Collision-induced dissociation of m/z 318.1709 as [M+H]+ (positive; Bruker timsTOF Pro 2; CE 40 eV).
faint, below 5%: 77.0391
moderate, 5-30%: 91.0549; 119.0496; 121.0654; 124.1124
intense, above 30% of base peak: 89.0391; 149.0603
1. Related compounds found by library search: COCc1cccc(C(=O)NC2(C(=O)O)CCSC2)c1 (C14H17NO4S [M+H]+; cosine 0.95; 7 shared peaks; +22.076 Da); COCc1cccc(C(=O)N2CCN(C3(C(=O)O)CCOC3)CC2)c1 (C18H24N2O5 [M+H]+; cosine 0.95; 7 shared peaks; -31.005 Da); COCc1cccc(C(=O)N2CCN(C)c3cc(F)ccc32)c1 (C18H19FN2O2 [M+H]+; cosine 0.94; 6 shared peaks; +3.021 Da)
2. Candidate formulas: C19H19N5 (-1.3 ppm), C18H23NO4 (+2.9 ppm), C16H25F2NOS (+3.6 ppm), C8H21F2N7O4 (+4.1 ppm), C13H24ClN5O2 (+5.6 ppm); 25 CHNOPSFCl formulas within 10 ppm
3. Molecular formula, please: C18H23NO4
4. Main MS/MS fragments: 149.0603 C9H9O2+, 121.0654 C8H9O+, 119.0496 C8H7O+, 91.0549 C7H7+, 89.0391 C7H5+
5. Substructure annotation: carboxylic acid, amide, methoxy, benzene ring, pyrrolidine
6. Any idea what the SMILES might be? COCc1cccc(C(=O)N2C(C(=O)O)CC3CCCCC32)c1
